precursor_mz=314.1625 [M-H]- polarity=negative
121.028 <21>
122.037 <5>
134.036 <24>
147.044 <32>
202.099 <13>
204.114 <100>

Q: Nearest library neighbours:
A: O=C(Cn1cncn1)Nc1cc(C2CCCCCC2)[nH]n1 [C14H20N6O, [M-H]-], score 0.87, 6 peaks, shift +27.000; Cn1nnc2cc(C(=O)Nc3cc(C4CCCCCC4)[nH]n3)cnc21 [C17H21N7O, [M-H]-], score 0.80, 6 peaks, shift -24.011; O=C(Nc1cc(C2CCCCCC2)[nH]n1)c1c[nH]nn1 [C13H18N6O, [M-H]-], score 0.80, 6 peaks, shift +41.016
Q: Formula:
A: C16H21N5O2
Q: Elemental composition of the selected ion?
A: C16H20N5O2-
Q: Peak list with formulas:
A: 204.114 C11H14N3O-; 134.036 C6H4N3O-; 122.037 C5H4N3O-
Q: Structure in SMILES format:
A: C1CCCC(c2cc(NC(=O)c3ccc(=O)n(C)n3)n[nH]2)CC1
Q: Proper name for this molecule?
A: N-(5-cycloheptyl-1H-pyrazol-3-yl)-1-methyl-6-oxo-1,6-dihydropyridazine-3-carboxamide
Q: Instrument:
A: Bruker timsTOF Pro 2
Q: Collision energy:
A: 60 eV
Q: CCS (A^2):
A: 187.8
